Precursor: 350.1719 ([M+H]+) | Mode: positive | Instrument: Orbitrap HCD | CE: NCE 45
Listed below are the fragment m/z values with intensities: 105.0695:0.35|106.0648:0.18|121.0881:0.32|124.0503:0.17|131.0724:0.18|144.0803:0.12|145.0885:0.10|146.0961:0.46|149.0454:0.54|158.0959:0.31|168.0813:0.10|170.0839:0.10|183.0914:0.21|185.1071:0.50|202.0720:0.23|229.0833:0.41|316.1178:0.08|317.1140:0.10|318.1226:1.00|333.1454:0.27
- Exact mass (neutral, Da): 349.1651
- Candidate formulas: C8H25F2N9S2 (+1.1 ppm), C18H19N7O (-1.4 ppm), C12H24ClF4N5 (-2.9 ppm), C11H25F2N3O7 (-4.1 ppm), C12H24ClN7O3 (+4.9 ppm); 25 CHNOPSFCl formulas within 5 ppm
- So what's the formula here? C18H19N7O
- Annotate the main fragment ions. 318.1226 C17H14N6O+, 229.0833 C10H9N6O+, 185.1071 C12H13N2+, 149.0454 C6H5N4O+, 105.0695 C8H9+
- Top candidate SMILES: Cc1ccc(C)c(-n2ncc(Nc3nc4c(cnn4C)c(=O)[nH]3)c2C)c1
